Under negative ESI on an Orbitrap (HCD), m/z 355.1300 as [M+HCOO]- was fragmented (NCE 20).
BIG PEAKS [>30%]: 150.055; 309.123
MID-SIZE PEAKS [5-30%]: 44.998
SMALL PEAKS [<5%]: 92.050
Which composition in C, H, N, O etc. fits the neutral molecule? C18H18N2O3. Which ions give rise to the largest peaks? 309.123 C18H17N2O3-. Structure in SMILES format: O=C(COc1ccccc1)NC1CC(=O)N(c2ccccc2)C1.
